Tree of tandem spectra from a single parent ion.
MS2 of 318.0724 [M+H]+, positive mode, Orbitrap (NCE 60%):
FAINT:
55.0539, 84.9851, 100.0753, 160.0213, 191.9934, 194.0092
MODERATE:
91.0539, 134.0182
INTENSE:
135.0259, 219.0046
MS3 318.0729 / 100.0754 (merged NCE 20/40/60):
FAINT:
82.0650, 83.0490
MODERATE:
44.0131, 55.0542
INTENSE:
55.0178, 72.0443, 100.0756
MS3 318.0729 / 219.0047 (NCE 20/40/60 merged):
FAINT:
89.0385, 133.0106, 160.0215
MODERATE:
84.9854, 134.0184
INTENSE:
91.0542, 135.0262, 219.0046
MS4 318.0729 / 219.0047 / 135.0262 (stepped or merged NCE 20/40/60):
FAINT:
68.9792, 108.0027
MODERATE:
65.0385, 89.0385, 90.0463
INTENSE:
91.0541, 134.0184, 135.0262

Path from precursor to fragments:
C15H16N3OS2+, minus C10H6N2S2 gives C5H10NO+
C15H16N3OS2+, minus C5H9NO gives C10H7N2S2+
Question: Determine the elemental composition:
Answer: C15H15N3OS2
Question: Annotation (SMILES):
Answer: O=C(NC(=S)Nc1nc(-c2ccccc2)cs1)C1CCC1
